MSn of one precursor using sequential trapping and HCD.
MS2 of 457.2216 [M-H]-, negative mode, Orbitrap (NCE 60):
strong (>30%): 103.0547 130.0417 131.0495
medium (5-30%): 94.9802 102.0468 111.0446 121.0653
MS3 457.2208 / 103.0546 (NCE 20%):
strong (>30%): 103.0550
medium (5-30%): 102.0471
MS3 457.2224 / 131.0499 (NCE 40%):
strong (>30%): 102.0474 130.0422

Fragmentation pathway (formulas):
C26H33O7-, minus C18H26O7 gives C8H7-
C26H33O7-, minus C17H26O6 gives C9H7O-
{"formula": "C26H34O7", "name": "fumagillin", "smiles": "COC1C(OC(=O)C=CC=CC=CC=CC(=O)O)CCC2(CO2)C1C1(C)OC1CC=C(C)C"}
